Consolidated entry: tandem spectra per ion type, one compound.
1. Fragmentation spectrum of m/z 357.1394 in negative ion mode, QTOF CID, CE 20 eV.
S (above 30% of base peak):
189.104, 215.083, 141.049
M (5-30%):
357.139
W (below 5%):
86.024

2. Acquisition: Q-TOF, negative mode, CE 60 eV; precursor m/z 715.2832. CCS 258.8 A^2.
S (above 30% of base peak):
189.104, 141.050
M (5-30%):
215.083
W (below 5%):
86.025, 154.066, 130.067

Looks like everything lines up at 358.1467 from 357.1394 as [M-H]-, 358.1452 from 715.2832 as [2M-H]- neutral.
Chemical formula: C18H22N4O2S. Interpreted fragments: from the [M-H]- precursor, 215.083 C12H11N2O2-; 189.104 C11H13N2O-; 141.049 C6H9N2S-. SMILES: CCCc1cnc(NC(=O)NC(CO)Cc2c[nH]c3ccccc23)s1.
